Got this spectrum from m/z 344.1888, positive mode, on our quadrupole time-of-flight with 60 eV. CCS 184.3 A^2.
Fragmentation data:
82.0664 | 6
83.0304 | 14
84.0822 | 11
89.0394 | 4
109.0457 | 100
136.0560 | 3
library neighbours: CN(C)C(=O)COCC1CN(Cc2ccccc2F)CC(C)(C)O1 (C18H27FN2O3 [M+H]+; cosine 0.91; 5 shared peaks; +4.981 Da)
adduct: [M+H]+
candidate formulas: C18H22FN5O (+2.0 ppm), C17H27ClFN3O (-3.3 ppm), C13H22F5N5 (+5.8 ppm), C15H28F3NO2S (+6.5 ppm), C12H27ClFN5O3 (+8.4 ppm); 37 CHNOPSFCl formulas within 10 ppm
formula: C18H22FN5O
fragments: 109.0457 C7H6F+, 84.0822 C5H10N+, 82.0664 C5H8N+
diagnostic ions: 109.0457 = fluorobenzyl, 84.0822 = tetrahydropyridinium (piperidine type)
smiles: O=C(c1cn(C2CCNCC2)nn1)N(Cc1ccccc1F)C1CC1
